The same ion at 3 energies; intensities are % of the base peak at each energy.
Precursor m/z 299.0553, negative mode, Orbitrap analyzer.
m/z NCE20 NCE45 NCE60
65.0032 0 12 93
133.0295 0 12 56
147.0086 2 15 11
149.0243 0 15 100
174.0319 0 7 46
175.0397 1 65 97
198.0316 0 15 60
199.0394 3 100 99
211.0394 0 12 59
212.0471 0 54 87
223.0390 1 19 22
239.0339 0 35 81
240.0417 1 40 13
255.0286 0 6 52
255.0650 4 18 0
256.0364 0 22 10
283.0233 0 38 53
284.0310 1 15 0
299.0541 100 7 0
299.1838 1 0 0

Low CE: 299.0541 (C16H11O6-) most intense. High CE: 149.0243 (C8H5O3-) most intense.
adduct: [M-H]-
fragments: 284.0310 C15H8O6-, 283.0233 C15H7O6-, 256.0364 C14H8O5-, 255.0650 C15H11O4-, 255.0286 C14H7O5-, 240.0417 C14H8O4-, 239.0339 C14H7O4-, 223.0390 C14H7O3-
formula: C16H12O6
class: Isoflavonoids / Isoflav-2-enes
smiles: COc1cc(O)cc2occ(-c3ccc(O)cc3O)c(=O)c12
name: Barpisoflavone A
